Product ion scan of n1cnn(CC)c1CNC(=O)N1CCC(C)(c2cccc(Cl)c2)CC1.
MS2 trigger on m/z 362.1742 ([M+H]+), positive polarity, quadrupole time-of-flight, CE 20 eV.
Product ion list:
110.0715	44
153.0775	753
210.1048	999
362.1746	87
Ion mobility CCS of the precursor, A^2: 186.1
